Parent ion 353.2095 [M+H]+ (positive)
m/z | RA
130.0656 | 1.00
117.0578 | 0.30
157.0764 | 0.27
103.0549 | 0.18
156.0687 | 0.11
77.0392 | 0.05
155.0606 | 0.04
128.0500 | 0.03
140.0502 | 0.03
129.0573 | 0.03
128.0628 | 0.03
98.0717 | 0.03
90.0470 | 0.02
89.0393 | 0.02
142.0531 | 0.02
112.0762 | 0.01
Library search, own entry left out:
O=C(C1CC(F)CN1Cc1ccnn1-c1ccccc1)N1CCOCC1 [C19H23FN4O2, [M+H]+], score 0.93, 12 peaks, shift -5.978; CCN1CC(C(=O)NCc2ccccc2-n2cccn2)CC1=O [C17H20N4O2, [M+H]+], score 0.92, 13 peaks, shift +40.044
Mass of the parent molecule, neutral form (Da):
352.2012
Possible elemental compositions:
C19H24N6O (+3.0 ppm), C11H25F5N6O (+3.5 ppm), C11H28N8O3S (+4.9 ppm), C13H29ClN6O3 (+9.2 ppm); 36 CHNOPSFCl formulas within 10 ppm
What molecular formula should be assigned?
C19H24N6O
Main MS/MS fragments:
157.0764 C10H9N2+; 156.0687 C10H8N2+; 77.0392 C6H5+
In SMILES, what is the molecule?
Cn1cnnc1CC1(O)CCCN(Cc2ccnn2-c2ccccc2)C1
Record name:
3-[(4-methyl-4H-1,2,4-triazol-3-yl)methyl]-1-[(1-phenyl-1H-pyrazol-5-yl)methyl]piperidin-3-ol
MS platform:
Bruker timsTOF Pro 2
CE:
60 eV
Collision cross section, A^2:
180.5
